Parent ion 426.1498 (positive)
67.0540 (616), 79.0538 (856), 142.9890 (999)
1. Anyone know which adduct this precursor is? [M+H]+
2. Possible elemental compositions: C19H30ClF2NOS2 (0.0 ppm), C21H28ClNO4S (-0.5 ppm), C15H24FN3O10 (-4.8 ppm); 90 CHNOPSFCl formulas within 5 ppm
3. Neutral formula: C21H28ClNO4S
4. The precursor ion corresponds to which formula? C21H29ClNO4S+
5. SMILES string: O=S(=O)(c1cc(Cl)ccc1OCC1CCC1)N1CC2(CCOCC2)C1C1CC1
6. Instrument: Orbitrap ID-X
7. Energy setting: NCE 60%
